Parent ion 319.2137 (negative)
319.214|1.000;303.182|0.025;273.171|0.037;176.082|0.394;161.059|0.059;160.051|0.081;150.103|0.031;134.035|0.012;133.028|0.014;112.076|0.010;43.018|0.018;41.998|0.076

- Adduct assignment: [M-H]-
- Based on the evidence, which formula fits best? C17H28N4O2
- Losses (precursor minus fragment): C2H6O (ethanol) to 273.171
- Structure, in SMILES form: CCOCC1CCCN(C(=O)Nc2cnc(C(C)(C)C)nc2)C1
- Instrument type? Orbitrap ID-X
- CE: merged NCE 20/45/60
